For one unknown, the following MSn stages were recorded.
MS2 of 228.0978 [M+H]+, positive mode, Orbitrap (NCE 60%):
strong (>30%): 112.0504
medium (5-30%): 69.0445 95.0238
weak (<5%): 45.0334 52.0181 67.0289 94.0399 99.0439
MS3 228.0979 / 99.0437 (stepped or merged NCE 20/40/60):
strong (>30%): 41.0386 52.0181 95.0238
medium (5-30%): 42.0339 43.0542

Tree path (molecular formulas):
C9H14N3O4+, minus C4H7N3O2 gives C5H7O2+
FORMULA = C9H13N3O4
CLASS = Pyrimidine nucleosides / Pyrimidine 2-deoxyribonucleosides
SMILES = Nc1ccn(C2CC(O)C(CO)O2)c(=O)n1
